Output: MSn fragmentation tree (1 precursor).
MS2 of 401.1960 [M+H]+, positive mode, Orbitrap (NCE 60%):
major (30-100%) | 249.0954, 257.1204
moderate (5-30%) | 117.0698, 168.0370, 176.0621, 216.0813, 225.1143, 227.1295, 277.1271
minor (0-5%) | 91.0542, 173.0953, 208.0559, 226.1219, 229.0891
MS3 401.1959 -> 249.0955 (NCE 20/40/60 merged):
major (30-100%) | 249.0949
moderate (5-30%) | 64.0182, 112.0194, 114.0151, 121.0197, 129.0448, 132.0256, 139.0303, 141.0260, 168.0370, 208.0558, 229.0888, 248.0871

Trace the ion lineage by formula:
C22H24F3N4+ -(C10H13F)-> C12H11F2N4+
Formula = C22H23F3N4
Smiles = FC(F)(F)c1c(N2CCC(c3ccccc3)CC2)ccn2c(CC3CC3)nnc12
